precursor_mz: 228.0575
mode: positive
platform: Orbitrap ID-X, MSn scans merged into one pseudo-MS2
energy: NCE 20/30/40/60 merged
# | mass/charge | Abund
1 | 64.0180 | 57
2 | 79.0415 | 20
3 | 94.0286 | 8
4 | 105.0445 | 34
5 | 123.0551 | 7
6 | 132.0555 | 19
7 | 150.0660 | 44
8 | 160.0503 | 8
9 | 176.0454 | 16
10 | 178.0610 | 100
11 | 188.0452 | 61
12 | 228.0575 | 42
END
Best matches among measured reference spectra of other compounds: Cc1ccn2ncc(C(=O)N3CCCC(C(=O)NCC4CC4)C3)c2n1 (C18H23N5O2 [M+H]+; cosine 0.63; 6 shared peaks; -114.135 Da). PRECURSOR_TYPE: [M+H]+. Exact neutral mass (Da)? 227.0506. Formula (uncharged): C9H7F2N3O2. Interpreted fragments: 188.0452 C9H6N3O2+, 178.0610 C8H8N3O2+, 150.0660 C7H8N3O+. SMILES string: Cn1ncc2nc(C(F)F)c(C(=O)O)cc21.
